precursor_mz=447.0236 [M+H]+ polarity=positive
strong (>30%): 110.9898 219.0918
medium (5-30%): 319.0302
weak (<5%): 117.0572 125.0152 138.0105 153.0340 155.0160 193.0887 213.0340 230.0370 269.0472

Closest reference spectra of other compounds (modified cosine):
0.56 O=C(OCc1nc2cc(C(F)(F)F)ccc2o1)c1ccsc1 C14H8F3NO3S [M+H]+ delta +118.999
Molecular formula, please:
C20H15ClN2O4S2
Product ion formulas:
319.0302 C15H12ClN2O2S+, 219.0918 C15H11N2+, 110.9898 C5H3OS+
Any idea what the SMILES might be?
O=C(OCCN(C1=NS(=O)(=O)c2ccccc21)c1ccc(Cl)cc1)c1cccs1
MS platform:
Orbitrap ID-X
Which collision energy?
60% (normalized)
